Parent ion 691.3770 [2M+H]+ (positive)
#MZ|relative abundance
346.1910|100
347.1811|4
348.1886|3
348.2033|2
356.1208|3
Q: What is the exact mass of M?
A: 345.1841
Q: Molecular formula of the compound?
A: C22H23N3O
Q: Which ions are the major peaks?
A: 346.1910 C22H24N3O+
Q: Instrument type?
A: Bruker timsTOF Pro 2
Q: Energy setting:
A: 20 eV
